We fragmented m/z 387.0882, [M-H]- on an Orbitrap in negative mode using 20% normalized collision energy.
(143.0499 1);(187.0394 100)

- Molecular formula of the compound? C23H16O6
- Annotate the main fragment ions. 187.0394 C11H7O3-
- Name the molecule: Pamoic acid
- Propose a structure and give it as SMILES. O=C(O)c1cc2ccccc2c(Cc2c(O)c(C(=O)O)cc3ccccc23)c1O
